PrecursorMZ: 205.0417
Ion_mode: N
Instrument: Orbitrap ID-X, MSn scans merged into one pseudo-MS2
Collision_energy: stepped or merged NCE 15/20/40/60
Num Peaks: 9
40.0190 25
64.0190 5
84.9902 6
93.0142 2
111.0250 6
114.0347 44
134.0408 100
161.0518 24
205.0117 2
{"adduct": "[M-H]-", "formula": "C10H7FN2O2", "precursor_ion": "C10H6FN2O2-", "fragments": "161.0518 C9H6FN2-; 111.0250 C6H4FO-", "neutral_losses": "CO2 (carbon dioxide) to 161.0518", "smiles": "O=C(O)c1c(F)cccc1-n1cccn1"}
